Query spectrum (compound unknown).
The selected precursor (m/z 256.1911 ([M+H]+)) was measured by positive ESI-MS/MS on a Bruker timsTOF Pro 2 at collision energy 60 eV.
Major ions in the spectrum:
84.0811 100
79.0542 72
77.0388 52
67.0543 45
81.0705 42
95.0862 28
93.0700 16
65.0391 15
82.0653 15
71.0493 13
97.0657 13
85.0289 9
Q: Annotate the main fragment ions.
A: 84.0811 C5H10N+; 79.0542 C6H7+; 77.0388 C6H5+
Q: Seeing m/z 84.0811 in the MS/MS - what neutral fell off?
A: C9H16O3
Q: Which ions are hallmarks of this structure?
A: 84.0811 = tetrahydropyridinium (piperidine type)
Q: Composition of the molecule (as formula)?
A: C14H25NO3
Q: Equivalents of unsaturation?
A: 3
Q: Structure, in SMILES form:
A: COC1CCN(C(=O)CCC2CCCCO2)CC1
